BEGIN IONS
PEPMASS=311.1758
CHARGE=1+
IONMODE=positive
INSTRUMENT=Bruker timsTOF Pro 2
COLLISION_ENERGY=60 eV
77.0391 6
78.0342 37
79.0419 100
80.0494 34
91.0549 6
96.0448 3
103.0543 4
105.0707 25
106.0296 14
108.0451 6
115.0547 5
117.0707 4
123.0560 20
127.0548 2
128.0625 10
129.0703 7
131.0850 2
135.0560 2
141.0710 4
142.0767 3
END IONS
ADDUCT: [M+H]+
NEUTRAL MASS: 310.1681
CANDIDATE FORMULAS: C19H22N2O2 (+1.3 ppm), C18H27ClO2 (-4.6 ppm), C17H21F3N2 (+9.2 ppm); 26 CHNOPSFCl formulas within 10 ppm
FORMULA: C19H22N2O2
DIAGNOSTIC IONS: 77.0391 = phenyl
SMILES: Cc1ccccc1C1(CNC(=O)c2cccnc2)CCOCC1
